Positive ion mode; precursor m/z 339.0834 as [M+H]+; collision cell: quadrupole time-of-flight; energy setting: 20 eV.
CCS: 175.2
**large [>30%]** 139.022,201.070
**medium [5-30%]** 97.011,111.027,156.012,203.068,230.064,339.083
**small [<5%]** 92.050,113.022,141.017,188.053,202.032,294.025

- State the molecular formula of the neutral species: C15H18N2O3S2
- What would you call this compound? N-[3-(dimethylsulfamoyl)phenyl]-3-(thiophen-3-yl)propanamide
- Annotation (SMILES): CN(C)S(=O)(=O)c1cccc(NC(=O)CCc2ccsc2)c1
